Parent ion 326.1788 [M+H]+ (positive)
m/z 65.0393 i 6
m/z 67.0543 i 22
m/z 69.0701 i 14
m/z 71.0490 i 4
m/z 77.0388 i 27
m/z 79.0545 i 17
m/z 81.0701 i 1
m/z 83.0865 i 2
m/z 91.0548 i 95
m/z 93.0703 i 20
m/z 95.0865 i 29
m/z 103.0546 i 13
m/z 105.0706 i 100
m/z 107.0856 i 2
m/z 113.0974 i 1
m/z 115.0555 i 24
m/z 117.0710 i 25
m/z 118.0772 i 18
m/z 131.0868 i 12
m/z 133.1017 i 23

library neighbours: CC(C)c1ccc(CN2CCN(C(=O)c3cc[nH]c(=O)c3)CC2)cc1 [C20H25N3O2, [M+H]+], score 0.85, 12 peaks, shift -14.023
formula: C17H27NO3S
fragments: 117.0710 C9H9+; 95.0865 C7H11+; 77.0388 C6H5+
diagnostic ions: 77.0388 = phenyl
smiles: CC(NS(=O)(=O)c1ccc(C(C)(C)C)cc1)C1CCOCC1
instrument: Bruker timsTOF Pro 2
collision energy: 60 eV
ccs: 178.2
